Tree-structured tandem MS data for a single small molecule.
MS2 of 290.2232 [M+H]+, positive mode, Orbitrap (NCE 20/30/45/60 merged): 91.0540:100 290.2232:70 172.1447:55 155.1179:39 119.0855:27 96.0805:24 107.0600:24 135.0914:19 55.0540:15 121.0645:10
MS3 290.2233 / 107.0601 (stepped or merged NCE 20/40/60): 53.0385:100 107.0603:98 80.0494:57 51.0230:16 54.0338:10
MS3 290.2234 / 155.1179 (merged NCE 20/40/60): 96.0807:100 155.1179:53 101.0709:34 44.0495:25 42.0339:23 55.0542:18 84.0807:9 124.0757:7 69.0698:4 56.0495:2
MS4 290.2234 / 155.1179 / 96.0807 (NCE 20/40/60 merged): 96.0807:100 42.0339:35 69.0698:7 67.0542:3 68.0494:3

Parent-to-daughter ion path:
C17H28N3O+, minus C11H21NO gives C6H7N2+
C17H28N3O+, minus C9H13N gives C8H15N2O+, minus C2H5NO gives C6H10N+
1. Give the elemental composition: C17H27N3O
2. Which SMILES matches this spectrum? c1ccccc1C(CC)NC1CCN(CC(=O)NC)CC1
